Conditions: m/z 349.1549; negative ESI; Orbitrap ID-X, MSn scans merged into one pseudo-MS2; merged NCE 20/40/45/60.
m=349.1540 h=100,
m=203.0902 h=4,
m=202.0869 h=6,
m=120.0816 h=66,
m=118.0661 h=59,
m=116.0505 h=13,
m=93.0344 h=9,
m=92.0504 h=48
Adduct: [M-H]-
Candidate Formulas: C17H26F3O2P (-0.2 ppm), C13H23F5N2O3 (-2.0 ppm), C21H22N2O3 (-2.5 ppm), C10H24F2N4O7 (+2.5 ppm); 27 CHNOPSFCl formulas within 5 ppm
Formula: C21H22N2O3
Fragments: 202.0869 C12H12NO2-, 120.0816 C8H10N-, 118.0661 C8H8N-, 116.0505 C8H6N-, 92.0504 C6H6N-
Class: Benzene and substituted derivatives / Anilides
Smiles: n1(C)c(=O)c(C(=O)N(CC)c2ccccc2)c(O)c2c(CC)cccc21
Name: Paquinimod
